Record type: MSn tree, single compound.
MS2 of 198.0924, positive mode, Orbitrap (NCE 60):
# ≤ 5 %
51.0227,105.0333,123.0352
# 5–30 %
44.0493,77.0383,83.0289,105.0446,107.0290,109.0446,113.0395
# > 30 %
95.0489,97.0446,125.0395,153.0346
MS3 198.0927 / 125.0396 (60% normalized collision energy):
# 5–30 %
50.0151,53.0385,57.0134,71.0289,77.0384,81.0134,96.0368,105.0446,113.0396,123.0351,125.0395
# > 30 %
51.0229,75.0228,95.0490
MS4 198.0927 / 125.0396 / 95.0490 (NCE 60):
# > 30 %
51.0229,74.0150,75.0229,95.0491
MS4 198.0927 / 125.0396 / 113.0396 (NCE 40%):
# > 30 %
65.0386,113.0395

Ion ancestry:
C10H13FNO2+, minus C3H7NO gives C7H6FO+, minus C gives C6H6FO+
- What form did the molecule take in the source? [M+H]+
- Determine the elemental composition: C10H12FNO2
- Candidate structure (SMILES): CN(C)Cc1cc(C(=O)O)ccc1F
